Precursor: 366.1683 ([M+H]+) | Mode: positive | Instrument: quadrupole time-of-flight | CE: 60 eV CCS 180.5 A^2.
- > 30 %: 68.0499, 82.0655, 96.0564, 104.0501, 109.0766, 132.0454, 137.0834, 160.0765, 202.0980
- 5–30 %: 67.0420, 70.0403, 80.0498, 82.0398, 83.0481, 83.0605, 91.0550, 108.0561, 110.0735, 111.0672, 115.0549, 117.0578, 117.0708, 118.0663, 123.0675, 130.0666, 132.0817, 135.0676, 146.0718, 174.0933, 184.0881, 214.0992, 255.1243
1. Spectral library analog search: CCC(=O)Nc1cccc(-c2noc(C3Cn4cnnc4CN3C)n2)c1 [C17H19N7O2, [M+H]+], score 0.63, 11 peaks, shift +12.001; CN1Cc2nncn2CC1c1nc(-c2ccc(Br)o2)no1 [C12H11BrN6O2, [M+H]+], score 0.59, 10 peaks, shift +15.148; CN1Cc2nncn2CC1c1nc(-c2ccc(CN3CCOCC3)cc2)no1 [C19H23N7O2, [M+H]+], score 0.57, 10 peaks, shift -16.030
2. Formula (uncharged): C18H19N7O2
3. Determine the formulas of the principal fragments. 202.0980 C11H12N3O+, 160.0765 C10H10NO+, 137.0834 C6H9N4+, 132.0454 C8H6NO+, 96.0564 C4H6N3+
4. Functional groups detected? lactam, tertiary amine, benzene ring
5. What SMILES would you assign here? CN1Cc2nncn2CC1c1nc(-c2cccc(N3CCCC3=O)c2)no1
